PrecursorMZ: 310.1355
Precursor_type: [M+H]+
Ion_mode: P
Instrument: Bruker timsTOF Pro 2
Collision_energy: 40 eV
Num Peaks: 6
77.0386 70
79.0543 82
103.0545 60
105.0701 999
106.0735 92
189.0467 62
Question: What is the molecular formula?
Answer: C18H16FN3O
Question: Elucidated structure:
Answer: Cc1cccc(CNC(=O)c2ccn(-c3ccccc3F)n2)c1
